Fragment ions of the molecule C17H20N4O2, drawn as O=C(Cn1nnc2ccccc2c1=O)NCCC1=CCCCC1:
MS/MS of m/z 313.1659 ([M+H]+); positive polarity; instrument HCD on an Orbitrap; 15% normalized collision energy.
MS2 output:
strong (>30%): 67.0541 [C5H7+] 109.1011 [C8H13+] 124.1119 [C8H14N+] 132.0443 149.0708 177.0658
medium (5-30%): 81.0697 [C6H9+] 150.0548 161.0708 166.1226 [C10H16NO+] 189.0657 285.1598
